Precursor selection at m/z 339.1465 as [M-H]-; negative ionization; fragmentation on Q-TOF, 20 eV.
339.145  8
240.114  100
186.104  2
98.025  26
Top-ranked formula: C18H20N4O3. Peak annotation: 240.114 C14H14N3O-; 98.025 C4H4NO2-. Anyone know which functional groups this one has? amide, imide, benzene ring, pyrazole. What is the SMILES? N(C(=O)CCN1C(=O)CCC1=O)c1cc(-c2cc(C)cc(C)c2)n[nH]1.
